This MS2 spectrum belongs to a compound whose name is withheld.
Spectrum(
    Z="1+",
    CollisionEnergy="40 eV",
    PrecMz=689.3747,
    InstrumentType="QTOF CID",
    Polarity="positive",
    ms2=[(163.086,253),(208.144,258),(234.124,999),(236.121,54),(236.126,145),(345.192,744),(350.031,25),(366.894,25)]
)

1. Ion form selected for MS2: [2M+H]+
2. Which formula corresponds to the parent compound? C18H24N4O3
3. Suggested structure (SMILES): CCN1C(=O)CCC(C(=O)NCCc2ccco2)C1c1ccnn1C
